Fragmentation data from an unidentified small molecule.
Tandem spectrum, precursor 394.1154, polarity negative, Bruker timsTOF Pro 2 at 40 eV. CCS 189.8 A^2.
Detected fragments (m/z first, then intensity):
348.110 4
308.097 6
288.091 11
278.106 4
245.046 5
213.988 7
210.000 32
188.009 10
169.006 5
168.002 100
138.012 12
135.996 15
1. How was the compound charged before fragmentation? [M+HCOO]-
2. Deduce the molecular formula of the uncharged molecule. C15H19ClF3N3O
3. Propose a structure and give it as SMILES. N1(C)CCC(NC(=O)NC(c2ccc(Cl)cc2)C(F)(F)F)CC1
